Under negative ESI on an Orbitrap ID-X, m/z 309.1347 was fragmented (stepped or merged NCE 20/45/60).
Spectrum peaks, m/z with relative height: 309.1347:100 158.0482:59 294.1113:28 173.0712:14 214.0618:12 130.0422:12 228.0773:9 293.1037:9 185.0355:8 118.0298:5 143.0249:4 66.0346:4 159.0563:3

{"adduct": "[M-H]-", "formula": "C17H18N4O2", "groups": "amide; methoxy; benzene ring; pyrazole", "smiles": "COc1ccc(-c2[nH]ncc2C(=O)NCCn2cccc2)cc1"}
